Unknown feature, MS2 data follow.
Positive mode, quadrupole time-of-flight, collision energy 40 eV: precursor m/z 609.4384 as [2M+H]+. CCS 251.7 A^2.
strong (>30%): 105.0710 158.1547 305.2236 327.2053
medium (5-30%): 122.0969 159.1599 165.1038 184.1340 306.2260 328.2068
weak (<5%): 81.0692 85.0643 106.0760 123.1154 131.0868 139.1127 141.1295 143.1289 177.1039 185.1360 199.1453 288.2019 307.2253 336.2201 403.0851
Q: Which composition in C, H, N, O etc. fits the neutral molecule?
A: C18H28N2O2
Q: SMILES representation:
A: CC(C)C1OCCCC1CNC(=O)NCc1ccccc1C
